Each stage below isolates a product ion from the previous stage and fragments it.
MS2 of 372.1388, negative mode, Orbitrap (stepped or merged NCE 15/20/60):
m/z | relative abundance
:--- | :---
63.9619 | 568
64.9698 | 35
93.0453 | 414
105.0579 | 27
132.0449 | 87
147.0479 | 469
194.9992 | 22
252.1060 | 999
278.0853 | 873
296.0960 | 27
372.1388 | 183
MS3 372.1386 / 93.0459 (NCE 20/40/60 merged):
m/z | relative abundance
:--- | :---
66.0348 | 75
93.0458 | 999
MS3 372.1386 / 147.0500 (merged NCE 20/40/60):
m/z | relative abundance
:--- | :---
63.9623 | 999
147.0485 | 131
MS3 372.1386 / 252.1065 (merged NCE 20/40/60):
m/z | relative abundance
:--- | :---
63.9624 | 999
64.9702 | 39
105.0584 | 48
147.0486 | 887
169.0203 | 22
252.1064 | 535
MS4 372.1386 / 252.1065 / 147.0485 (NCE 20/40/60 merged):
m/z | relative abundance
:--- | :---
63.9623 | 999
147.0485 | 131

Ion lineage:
C19H22N3O3S-, minus C14H17NO3S gives C5H5N2-
C19H22N3O3S-, minus C6H4N2O gives C13H18NO2S-, minus C7H7N gives C6H11O2S-
- Which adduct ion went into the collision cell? [M-H]-
- What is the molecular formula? C19H23N3O3S
- Which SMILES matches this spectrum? O=C(Nc1cccnc1)Nc1cccc(CS(=O)(=O)C2CCCCC2)c1
